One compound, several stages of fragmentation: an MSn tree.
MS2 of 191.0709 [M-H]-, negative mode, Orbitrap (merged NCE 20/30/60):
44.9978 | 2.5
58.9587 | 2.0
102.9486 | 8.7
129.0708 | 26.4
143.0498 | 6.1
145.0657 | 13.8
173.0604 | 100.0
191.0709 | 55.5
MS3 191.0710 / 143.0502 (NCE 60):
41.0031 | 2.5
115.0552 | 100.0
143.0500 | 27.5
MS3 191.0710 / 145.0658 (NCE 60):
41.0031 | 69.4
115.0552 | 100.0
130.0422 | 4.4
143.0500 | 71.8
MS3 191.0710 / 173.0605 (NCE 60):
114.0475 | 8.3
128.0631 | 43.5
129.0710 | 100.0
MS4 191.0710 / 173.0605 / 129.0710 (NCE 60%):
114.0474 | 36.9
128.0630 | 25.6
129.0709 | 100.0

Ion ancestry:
C11H11O3-, minus CH4O2 gives C10H7O-
C11H11O3-, minus CH2O2 gives C10H9O-
C11H11O3-, minus H2O gives C11H9O2-, minus CO2 gives C10H9-
Formula	C11H12O3
Smiles	O=C(O)C1(O)CCc2ccccc2C1
